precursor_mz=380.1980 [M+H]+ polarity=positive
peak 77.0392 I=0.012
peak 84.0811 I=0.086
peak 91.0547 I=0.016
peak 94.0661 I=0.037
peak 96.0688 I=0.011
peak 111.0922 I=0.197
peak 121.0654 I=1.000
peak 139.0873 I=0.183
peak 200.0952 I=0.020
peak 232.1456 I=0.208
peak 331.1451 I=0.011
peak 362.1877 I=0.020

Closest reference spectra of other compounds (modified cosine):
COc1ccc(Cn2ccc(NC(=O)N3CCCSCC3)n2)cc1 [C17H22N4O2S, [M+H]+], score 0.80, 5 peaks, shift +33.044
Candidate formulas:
C11H28ClF2N7O3 (-0.8 ppm), C15H25N9OS (+1.2 ppm), C22H25N3O3 (+3.0 ppm), C17H34ClN3S2 (+6.5 ppm), C19H27ClFN5 (-8.4 ppm); 55 CHNOPSFCl formulas within 10 ppm
Write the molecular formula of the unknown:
C22H25N3O3
Which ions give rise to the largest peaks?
232.1456 C13H18N3O+, 121.0654 C8H9O+, 111.0922 C6H11N2+
Which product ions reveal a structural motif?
121.0654 = methoxybenzyl
Putative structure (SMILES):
COc1ccc(CC(=O)Nc2c(C(C)C)n(C)n(-c3ccccc3)c2=O)cc1
Instrument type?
Bruker timsTOF Pro 2
Energy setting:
40 eV
Collision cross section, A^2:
191.6
